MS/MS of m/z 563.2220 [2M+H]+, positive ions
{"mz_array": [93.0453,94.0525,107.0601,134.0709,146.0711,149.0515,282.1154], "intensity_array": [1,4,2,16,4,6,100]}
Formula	C15H12FN5
Fragments	282.1154 C15H13FN5+, 149.0515 C8H6FN2+, 146.0711 C8H8N3+, 134.0709 C7H8N3+
Smiles	N#Cc1c(F)cccc1NCCc1nnc2ccccn12
Instrument	Bruker timsTOF Pro 2
Collision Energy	20/40/60 eV combined
Ccs	212.8
